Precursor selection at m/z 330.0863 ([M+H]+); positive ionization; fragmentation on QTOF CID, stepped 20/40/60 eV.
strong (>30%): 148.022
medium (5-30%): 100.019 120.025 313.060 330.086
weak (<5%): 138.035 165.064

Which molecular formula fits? C14H11F4N3O2
Structure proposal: N#Cc1cc(C(=O)N2CC(C(N)=O)C(C(F)(F)F)C2)ccc1F
